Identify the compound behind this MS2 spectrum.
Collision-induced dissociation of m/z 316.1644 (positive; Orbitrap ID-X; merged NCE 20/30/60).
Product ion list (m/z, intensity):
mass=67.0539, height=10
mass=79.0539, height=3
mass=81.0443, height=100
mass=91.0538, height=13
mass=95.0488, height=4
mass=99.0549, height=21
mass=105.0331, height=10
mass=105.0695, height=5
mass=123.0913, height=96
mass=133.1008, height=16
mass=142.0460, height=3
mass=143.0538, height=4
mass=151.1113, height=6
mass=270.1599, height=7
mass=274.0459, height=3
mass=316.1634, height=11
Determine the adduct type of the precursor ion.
[M+H]+
Empirical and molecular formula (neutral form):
C17H21N3O3
Molecular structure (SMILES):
CC(C)n1ccc(CN2CCOc3ccccc3C2C(=O)O)n1
